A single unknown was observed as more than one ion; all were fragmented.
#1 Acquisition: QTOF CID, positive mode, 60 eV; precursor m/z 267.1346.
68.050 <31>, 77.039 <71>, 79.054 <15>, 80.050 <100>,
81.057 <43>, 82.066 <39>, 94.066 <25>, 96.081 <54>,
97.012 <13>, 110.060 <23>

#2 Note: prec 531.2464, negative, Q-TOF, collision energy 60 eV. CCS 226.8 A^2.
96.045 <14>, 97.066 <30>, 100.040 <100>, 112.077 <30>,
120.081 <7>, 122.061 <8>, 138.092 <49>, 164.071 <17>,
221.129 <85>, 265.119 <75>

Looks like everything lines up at 266.1273 from 267.1346 as [M+H]+; 266.1268 from 531.2464 as [2M-H]- neutral.
Formula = C13H18N2O4
Fragments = from the [2M-H]- precursor, 265.119 C13H17N2O4-, 221.129 C12H17N2O2-, 138.092 C8H12NO-, 112.077 C6H10NO-, 100.040 C4H6NO2-
Smiles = Cc1noc(C)c1CC(C)C(=O)NC1(C(=O)O)CC1
